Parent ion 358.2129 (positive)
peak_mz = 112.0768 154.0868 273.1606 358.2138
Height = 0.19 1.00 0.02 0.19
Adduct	[M+H]+
Formula	C20H27N3O3
Fragments	154.0868 C8H12NO2+, 112.0768 C6H10NO+
Smiles	CC(CC(=O)N1CCC(C(=O)Nc2ccccc2)CC1)N1CCCC1=O
Instrument	Bruker timsTOF Pro 2
Collision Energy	20 eV
Ccs	185.3
